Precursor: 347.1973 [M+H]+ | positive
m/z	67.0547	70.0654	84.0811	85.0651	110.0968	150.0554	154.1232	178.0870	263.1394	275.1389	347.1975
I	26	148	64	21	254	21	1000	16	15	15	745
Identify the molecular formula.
C19H26N2O4
Which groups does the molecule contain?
ester; amide; tertiary amine; benzene ring; pyrrolidine
Connectivity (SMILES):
CCOC(=O)c1cccc(NC(=O)C2CCCN2C2CCOCC2)c1
What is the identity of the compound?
ethyl 3-[1-(oxan-4-yl)pyrrolidine-2-amido]benzoate
Instrument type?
Bruker timsTOF Pro 2
Which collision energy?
20/40/60 eV combined
Collision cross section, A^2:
192.4
